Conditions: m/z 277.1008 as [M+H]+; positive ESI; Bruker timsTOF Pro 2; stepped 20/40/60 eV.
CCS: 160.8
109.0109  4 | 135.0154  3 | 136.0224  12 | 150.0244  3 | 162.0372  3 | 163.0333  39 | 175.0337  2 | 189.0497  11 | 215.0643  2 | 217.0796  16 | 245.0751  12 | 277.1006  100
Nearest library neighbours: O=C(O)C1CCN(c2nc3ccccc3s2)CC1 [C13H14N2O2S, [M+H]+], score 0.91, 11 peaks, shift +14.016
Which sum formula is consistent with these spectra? C14H16N2O2S
Determine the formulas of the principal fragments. 245.0751 C13H13N2OS+, 217.0796 C12H13N2S+, 189.0497 C10H9N2S+, 136.0224 C7H6NS+, 135.0154 C7H5NS+
Structural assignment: O=C(NC1CC1)C1CSCN1C(=O)c1ccccc1
